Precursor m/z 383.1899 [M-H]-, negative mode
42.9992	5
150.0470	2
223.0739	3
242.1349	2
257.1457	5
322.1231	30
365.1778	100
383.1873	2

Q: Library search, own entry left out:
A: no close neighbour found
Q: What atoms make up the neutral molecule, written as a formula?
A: C19H25BN4O4
Q: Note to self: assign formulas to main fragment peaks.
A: 365.1778 C19H22BN4O3-; 257.1457 C14H18BN2O2-; 42.9992 BO2-
Q: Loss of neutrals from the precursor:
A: H2O (water) to 365.1778
Q: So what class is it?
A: Carboxylic acids and derivatives / Amino acids, peptides, and analogues
Q: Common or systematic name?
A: Bortezomib
Q: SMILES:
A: CC(C)CC(NC(=O)C(Cc1ccccc1)NC(=O)c1cnccn1)B(O)O
Q: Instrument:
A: Orbitrap ID-X
Q: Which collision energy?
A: NCE 20
